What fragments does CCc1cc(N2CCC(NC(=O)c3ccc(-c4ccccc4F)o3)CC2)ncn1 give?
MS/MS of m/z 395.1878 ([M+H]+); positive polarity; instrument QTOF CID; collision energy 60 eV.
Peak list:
{"peakList": [[80.0501, 4], [94.0533, 2], [107.0611, 6], [109.0766, 4], [121.0641, 5], [124.0872, 4, "C6H10N3+"], [133.0456, 62, "C9H6F+"], [136.0875, 100], [150.1034, 2], [162.1035, 16], [189.0354, 64, "C11H6FO2+"], [190.1345, 12]]}
